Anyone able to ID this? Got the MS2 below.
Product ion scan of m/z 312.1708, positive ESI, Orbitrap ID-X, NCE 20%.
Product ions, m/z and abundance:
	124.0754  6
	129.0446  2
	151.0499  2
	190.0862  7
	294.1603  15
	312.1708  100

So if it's [M+H]+, the molecule itself is 312.1708 - 1.0073 = 311.1635 Da.
Formula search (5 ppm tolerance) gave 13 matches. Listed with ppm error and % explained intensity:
C9H23FN7O2P +0.1 ppm, 87%
C18H21N3O2 +0.5 ppm, 100%
C8H19F2N9O2 +1.8 ppm, 87%
C15H22FN3O3 -3.2 ppm, 93%
C16H26NO3P -4.8 ppm, 87%
The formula C18H21N3O2 best accounts for the observed fragments, at +0.5 ppm and RDBE 10.
Can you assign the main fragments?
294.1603 C18H20N3O+, loss of water (H2O)
190.0862 C11H12NO2+, loss of C7H10N2
The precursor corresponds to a C18H21N3O2 species with structure Cc1cc(C)nc(NC(=O)c2ccc(C(=O)NC(C)C)cc2)c1.
